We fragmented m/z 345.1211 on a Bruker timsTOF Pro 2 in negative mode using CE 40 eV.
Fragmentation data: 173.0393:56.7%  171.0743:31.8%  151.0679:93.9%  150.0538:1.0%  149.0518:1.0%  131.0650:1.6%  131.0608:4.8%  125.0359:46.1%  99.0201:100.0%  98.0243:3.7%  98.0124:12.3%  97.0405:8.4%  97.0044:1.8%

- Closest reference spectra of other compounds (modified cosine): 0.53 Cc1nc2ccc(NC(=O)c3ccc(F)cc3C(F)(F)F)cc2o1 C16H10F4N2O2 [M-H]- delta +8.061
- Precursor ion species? [M-H]-
- What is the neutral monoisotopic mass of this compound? 346.1275
- What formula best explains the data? C14H20F2N4O2S
- What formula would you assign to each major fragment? 173.0393 C6H9N2O2S-, 171.0743 C8H9F2N2-, 151.0679 C8H8FN2-, 125.0359 C5H5N2O2-, 99.0201 C3H3N2O2-
- State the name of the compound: (2S)-2-{[2-(difluoromethyl)-5H,6H,7H,8H-imidazo[1,2-a]pyridin-3-yl]formamido}-4-(methylsulfanyl)butanamide
- Please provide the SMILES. CSCCC(NC(=O)c1c(C(F)F)nc2n1CCCC2)C(N)=O
